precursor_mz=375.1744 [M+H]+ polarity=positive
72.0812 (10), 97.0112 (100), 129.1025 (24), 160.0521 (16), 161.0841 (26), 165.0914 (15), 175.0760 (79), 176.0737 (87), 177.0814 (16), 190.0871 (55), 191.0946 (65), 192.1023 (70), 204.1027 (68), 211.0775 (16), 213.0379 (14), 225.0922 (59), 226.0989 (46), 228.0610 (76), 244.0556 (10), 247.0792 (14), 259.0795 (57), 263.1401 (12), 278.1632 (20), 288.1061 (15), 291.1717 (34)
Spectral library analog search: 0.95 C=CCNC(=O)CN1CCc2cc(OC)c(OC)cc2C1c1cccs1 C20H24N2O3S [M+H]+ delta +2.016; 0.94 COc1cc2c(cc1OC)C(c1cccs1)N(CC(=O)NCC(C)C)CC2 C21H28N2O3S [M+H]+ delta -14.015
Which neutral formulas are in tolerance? C20H26N2O3S (+1.9 ppm), C23H22F4 (+3.6 ppm), C14H28F2N2O5S (-4.2 ppm), C11H23N10O3P (-5.6 ppm); 90 CHNOPSFCl formulas within 10 ppm
Which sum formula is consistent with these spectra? C20H26N2O3S
Product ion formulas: 259.0795 C15H15O2S+; 228.0610 C14H12OS+; 204.1027 C12H14NO2+; 192.1023 C11H14NO2+; 191.0946 C11H13NO2+; 190.0871 C11H12NO2+; 175.0760 C11H11O2+; 97.0112 C5H5S+
Proposed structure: CCCNC(=O)CN1CCc2cc(OC)c(OC)cc2C1c1cccs1
Instrument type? Bruker timsTOF Pro 2
Energy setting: 40 eV
CCS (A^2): 193.5
